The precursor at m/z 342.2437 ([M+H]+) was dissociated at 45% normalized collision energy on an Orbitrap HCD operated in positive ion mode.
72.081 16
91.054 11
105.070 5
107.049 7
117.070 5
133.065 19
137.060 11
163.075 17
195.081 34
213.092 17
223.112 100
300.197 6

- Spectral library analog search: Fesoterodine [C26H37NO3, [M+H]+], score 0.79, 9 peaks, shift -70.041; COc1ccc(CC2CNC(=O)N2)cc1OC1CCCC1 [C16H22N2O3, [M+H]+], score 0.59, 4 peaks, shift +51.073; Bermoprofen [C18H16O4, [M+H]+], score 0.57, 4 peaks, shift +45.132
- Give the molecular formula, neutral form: C22H31NO2
- Major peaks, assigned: 223.112 C16H15O+; 213.092 C14H13O2+; 195.081 C14H11O+; 163.075 C10H11O2+; 137.060 C8H9O2+; 133.065 C9H9O+; 91.054 C7H7+; 72.081 C4H10N+
- Indicative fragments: 107.049 = hydroxybenzyl, 91.054 = benzyl/tropylium
- Compound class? Benzene and substituted derivatives / Diphenylmethanes
- Putative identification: Desfesoterodine
- Compound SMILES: CC(C)N(CCC(c1ccccc1)c1cc(CO)ccc1O)C(C)C
